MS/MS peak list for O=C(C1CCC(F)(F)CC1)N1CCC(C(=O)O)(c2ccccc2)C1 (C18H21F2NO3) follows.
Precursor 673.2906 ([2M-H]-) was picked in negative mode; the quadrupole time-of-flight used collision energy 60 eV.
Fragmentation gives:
272.1455:100[C17H19FNO-] 292.1516:20[C17H20F2NO-] 252.1392:15[C17H18NO-] 142.0670:6[C7H9FNO-] 117.0703:6[C9H9-] 250.1239:2[C17H16NO-]
